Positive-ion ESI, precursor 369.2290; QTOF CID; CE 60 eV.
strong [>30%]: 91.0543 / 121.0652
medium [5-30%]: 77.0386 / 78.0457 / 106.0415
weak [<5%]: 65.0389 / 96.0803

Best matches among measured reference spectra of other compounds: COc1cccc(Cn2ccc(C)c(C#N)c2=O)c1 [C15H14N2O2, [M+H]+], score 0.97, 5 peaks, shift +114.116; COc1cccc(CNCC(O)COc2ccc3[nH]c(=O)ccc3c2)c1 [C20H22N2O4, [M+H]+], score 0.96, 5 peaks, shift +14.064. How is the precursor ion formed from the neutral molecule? [M+H]+. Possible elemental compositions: C21H28N4O2 (+1.4 ppm), C11H26F2N10O2 (+2.4 ppm), C18H34F2O3S (+5.6 ppm); 41 CHNOPSFCl formulas within 10 ppm. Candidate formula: C21H28N4O2. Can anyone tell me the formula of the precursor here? C21H29N4O2+. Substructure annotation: amide, methoxy, tertiary amine, benzene ring, pyrimidine. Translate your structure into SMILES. C1CN(Cc2cccc(OC)c2)CCCC1N(Cc1cncnc1)C(C)=O.
